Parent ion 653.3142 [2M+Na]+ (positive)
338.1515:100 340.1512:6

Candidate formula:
C14H25N3O3S
Elemental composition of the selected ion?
C28H50N6NaO6S2+
MS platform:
Bruker timsTOF Pro 2
Collision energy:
20/40/60 eV combined
Collision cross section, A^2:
267.6
